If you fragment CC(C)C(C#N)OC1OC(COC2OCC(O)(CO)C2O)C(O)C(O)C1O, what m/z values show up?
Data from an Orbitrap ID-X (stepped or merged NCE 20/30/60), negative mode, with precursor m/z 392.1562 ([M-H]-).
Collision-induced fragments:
mid (5 to 30%) | 44.9979 [CHO2-], 69.0343 [C4H5O-], 73.0292 [C3H5O2-], 85.0293 [C4H5O2-], 97.0293 [C5H5O2-], 99.0085 [C4H3O3-], 113.0243 [C5H5O3-], 131.0351 [C5H7O4-], 143.0347 [C6H7O4-], 149.0456 [C5H9O5-], 188.0563 [C7H10NO5-], 191.0561 [C7H11O6-], 293.0879 [C11H17O9-]
high (over 30%) | 59.0135 [C2H3O2-], 71.0136 [C3H3O2-], 89.0242 [C3H5O3-], 101.0243 [C4H5O3-], 125.0244 [C6H5O3-], 161.0457 [C6H9O5-], 233.0666 [C9H13O7-]
